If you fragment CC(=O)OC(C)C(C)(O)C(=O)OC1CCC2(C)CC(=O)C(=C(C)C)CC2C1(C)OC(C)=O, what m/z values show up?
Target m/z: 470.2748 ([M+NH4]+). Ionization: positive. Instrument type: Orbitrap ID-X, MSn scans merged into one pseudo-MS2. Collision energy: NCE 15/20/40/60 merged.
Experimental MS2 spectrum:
DOMINANT (>30%)	95.0855 [C7H11+]	217.1591 [C15H21O+]	393.2279 [C22H33O6+]
INTERMEDIATE (5-30%)	43.0179 [C2H3O+]	55.0543 [C4H7+]	67.0542 [C5H7+]	91.0542 [C7H7+]	105.0699 [C8H9+]	111.0805 [C7H11O+]	119.0856 [C9H11+]	123.0805 [C8H11O+]	175.1485 [C13H19+]
